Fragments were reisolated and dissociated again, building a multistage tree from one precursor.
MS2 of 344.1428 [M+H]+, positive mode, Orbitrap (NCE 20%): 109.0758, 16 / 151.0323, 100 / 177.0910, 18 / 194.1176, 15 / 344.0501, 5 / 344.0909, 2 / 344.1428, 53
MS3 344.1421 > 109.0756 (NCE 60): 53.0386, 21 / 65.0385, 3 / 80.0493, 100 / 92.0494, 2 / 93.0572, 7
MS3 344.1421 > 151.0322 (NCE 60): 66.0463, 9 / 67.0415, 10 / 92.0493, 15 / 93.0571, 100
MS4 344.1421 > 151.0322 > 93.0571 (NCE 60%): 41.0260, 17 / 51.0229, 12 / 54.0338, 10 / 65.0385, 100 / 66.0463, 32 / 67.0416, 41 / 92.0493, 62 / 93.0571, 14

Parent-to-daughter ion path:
C18H22N3O2S+ -(C12H13NO2S)-> C6H9N2+
C18H22N3O2S+ -(C11H15NO2)-> C7H7N2S+ -(CNS)-> C6H7N+
- Formula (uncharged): C18H21N3O2S
- Canonical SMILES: CC(C)COc1ccc(C(=O)NC(=S)NCc2cccnc2)cc1
- Give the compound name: N-(4-isobutoxybenzoyl)-N'-(3-pyridinylmethyl)thiourea
